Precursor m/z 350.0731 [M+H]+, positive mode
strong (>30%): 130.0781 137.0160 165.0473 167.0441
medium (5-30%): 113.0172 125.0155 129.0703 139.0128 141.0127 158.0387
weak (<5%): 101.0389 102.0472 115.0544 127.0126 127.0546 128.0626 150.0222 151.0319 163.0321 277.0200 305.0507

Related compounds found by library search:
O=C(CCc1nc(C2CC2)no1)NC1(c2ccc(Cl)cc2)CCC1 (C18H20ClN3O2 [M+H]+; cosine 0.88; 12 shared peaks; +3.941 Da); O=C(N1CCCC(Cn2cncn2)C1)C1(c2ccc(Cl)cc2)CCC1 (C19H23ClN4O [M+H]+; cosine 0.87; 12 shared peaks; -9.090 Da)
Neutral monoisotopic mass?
349.0652
Candidate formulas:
C12H19Cl2F2NO4 (-0.3 ppm), C16H16ClN3O2S (+1.9 ppm), C14H18ClFNO4P (+3.5 ppm), C10H18ClF2N3O4S (-4.7 ppm); 103 CHNOPSFCl formulas within 10 ppm
Neutral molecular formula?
C16H16ClN3O2S
Annotated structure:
NC(=O)Cc1csc(NC(=O)C2(c3ccc(Cl)cc3)CCC2)n1
Which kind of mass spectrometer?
Bruker timsTOF Pro 2
Which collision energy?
40 eV
CCS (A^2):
182.4
